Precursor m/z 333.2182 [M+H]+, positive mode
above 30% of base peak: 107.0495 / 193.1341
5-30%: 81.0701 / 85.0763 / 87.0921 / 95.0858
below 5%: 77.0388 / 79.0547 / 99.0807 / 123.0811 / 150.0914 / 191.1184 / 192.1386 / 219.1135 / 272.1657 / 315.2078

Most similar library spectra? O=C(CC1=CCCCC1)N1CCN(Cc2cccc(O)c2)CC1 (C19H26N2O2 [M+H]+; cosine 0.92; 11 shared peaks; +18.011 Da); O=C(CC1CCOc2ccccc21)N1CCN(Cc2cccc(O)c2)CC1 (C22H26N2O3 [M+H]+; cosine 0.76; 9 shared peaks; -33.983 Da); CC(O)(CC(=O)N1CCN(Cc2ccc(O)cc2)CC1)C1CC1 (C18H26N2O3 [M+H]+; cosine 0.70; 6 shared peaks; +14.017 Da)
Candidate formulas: C19H28N2O3 (+2.8 ppm), C17H25FN6 (-4.7 ppm), C19H28F4 (-5.4 ppm), C16H32N2O3S (-7.3 ppm); 18 CHNOPSFCl formulas within 10 ppm
What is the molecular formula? C19H28N2O3
Which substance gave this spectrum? 2-(1-hydroxycyclohexyl)-1-{4-[(3-hydroxyphenyl)methyl]piperazin-1-yl}ethan-1-one
SMILES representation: O=C(CC1(O)CCCCC1)N1CCN(Cc2cccc(O)c2)CC1
Which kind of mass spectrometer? Bruker timsTOF Pro 2
CE: 40 eV
CCS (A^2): 177.6
